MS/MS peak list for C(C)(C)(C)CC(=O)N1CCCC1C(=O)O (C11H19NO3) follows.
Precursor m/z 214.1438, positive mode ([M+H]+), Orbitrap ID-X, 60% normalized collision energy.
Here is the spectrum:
41.038 7;
43.054 6;
57.070 57;
70.065 100;
71.085 2;
116.070 4
